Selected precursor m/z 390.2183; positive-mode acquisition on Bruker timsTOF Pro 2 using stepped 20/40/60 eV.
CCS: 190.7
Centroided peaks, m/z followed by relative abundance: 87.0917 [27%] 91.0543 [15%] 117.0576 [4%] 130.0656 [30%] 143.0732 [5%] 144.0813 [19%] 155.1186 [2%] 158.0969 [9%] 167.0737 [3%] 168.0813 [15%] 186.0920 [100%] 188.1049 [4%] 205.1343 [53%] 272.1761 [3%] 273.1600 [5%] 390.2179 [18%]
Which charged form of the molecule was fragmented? [M+H]+. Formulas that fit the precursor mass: C24H27N3O2 (+1.8 ppm), C15H33ClFN3O5 (+4.5 ppm), C19H33FNO4P (-5.4 ppm), C22H26F3N3 (+8.1 ppm); 63 CHNOPSFCl formulas within 10 ppm. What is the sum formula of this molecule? C24H27N3O2. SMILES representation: O=C(CCCc1c[nH]c2ccccc12)N1CCN(C(=O)Cc2ccccc2)CC1.
